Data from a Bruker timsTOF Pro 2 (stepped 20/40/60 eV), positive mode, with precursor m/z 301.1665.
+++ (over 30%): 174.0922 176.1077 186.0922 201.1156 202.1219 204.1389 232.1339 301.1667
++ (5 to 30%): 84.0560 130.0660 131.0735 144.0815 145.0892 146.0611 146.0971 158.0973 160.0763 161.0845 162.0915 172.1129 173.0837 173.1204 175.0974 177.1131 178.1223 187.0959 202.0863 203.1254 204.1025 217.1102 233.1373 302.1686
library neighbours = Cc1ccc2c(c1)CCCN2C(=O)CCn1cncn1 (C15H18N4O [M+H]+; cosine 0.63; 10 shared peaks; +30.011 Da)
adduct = [M+H]+
neutral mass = 300.1586
formula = C16H20N4O2
smiles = COc1ccc(C)c2c1N(C(=O)C(C)n1cncn1)CCC2
